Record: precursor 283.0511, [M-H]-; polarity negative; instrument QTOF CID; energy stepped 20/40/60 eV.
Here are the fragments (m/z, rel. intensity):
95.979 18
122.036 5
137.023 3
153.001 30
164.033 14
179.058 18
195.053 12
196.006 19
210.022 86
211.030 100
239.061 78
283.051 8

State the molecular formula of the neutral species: C10H12N4O4S
Structural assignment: Cn1c(=O)n(C)c(=O)c2[nH]c(SC(C)C(=O)O)nc21
